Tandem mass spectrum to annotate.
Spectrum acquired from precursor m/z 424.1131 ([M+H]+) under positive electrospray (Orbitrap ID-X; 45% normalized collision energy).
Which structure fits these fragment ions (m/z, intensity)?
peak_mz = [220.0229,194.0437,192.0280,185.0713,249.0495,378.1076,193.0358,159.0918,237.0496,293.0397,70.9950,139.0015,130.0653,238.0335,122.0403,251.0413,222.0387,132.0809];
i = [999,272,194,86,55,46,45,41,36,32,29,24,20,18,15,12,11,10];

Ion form [M+H]+; neutral M computed as 424.1131 - 1.0073 = 423.1058.
Even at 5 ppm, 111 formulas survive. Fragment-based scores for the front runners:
C14H20ClF2N7O2S +0.6 ppm, 100%
C13H20F2N7O3PS +1.0 ppm, 100%
C22H18FN3O3S +1.3 ppm, 100%
Equally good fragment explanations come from C22H18FN3O3S and C14H20ClF2N7O2S. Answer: C22H18FN3O3S, with +1.3 ppm error and RDBE 15.
Going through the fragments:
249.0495 C12H10FN2OS+, loss of C10H9NO2
220.0229 C11H7FNOS+, loss of C11H12N2O2
194.0437 C10H9FNS+, loss of C12H10N2O3
192.0280 C10H7FNS+, loss of C12H12N2O3
185.0713 C11H9N2O+, loss of C11H10FNO2S
Substructures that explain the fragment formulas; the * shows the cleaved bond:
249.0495 *C(*)NC(=O)c1sc(-c2ccccc2F)nc1C
220.0229 *C(=O)c1sc(-c2ccccc2F)nc1C
194.0437 *c1sc(-c2ccccc2F)nc1C
192.0280 *c1sc(-c2ccccc2F)nc1C
All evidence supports C22H18FN3O3S with the connectivity Cc1nc(-c2ccccc2F)sc1C(=O)NC(Cc1c[nH]c2ccccc12)C(=O)O.
